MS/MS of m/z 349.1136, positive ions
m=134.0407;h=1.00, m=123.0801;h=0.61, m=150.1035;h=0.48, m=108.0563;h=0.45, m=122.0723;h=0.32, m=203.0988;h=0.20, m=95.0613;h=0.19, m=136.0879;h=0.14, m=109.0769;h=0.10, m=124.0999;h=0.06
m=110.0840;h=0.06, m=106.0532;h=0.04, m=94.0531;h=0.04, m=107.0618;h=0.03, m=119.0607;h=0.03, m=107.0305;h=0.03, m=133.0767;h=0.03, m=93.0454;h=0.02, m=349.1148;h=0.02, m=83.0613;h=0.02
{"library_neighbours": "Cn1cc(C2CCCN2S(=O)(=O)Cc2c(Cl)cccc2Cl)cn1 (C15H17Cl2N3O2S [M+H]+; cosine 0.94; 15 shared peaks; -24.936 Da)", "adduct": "[M+H]+", "neutral_mass": "348.1056", "formula": "C16H17FN4O2S", "groups": "nitrile; sulfonamide; benzene ring; pyrrolidine; pyrazole; aryl fluoride", "smiles": "Cn1cc(C2CCCN2S(=O)(=O)Cc2cc(C#N)ccc2F)cn1", "instrument": "Bruker timsTOF Pro 2", "collision_energy": "40 eV", "ccs": "170.1"}
